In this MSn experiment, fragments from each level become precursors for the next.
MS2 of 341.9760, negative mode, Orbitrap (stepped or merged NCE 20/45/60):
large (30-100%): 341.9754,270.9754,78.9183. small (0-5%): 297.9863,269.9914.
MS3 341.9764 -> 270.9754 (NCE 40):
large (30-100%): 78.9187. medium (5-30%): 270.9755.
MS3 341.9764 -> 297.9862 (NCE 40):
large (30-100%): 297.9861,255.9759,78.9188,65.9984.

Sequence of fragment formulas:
C16H9BrNO3- -(C2HNO2)-> C14H8BrO-
C16H9BrNO3- -(CO2)-> C15H9BrNO-
ADDUCT	[M-H]-
FORMULA	C16H10BrNO3
SMILES	O=C1NC(=O)C(c2ccc(-c3ccc(Br)cc3)cc2)=C1O
